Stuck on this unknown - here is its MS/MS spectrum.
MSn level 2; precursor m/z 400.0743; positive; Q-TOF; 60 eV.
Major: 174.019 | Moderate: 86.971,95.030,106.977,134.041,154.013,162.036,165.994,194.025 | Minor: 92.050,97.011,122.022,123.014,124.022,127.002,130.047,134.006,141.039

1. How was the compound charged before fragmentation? [M+H]+
2. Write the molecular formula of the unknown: C17H13F4N3O2S
3. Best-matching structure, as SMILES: CCC(NC(=O)c1cc(-c2cccc(F)c2)no1)c1nc(C(F)(F)F)cs1
